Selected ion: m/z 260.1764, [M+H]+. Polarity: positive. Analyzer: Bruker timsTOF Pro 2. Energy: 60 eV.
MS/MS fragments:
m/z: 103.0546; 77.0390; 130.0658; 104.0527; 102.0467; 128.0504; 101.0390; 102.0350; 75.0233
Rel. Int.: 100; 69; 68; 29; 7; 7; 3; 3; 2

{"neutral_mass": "259.1685", "precursor_ion": "C15H22N3O+", "fragments": "130.0658 C9H8N+; 103.0546 C8H7+; 77.0390 C6H5+", "diagnostic_ions": "77.0390 = phenyl", "formula": "C15H21N3O", "rdbe": "7", "groups": "amide, secondary amine, nitrile, benzene ring", "smiles": "CC(NCc1ccc(C#N)c(C)c1)(C(N)=O)C(C)C"}
